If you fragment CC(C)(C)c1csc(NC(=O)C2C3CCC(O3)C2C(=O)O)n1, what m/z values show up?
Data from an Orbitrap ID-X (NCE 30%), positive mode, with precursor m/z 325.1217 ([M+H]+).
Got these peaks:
123.044 7 C7H7O2+
157.079 46 C7H13N2S+
169.050 2 C8H9O4+
183.059 2 C8H11N2OS+
307.111 100 C15H19N2O3S+
325.122 25 C15H21N2O4S+
